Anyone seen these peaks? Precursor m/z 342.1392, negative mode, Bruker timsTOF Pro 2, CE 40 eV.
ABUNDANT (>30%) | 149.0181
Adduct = [M-H]-
Neutral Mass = 343.1467
Formula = C17H21N5OS
Fragments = 149.0181 C7H5N2S-
Rdbe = 10
Smiles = CC(C)(C)C(Cn1ccnc1)NC(=O)Nc1nc2ccccc2s1
